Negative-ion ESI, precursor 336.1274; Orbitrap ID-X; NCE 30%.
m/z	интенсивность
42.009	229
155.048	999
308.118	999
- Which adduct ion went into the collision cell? [M-H]-
- What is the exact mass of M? 337.1348
- Which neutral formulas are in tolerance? C17H23NO4S (-0.3 ppm), C11H22F3NO7 (-0.5 ppm), C16H21FN3O2P (-2.6 ppm), C12H18F3N5O3 (-4.4 ppm); 25 CHNOPSFCl formulas within 5 ppm
- What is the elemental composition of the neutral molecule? C17H23NO4S
- Molecular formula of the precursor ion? C17H22NO4S-
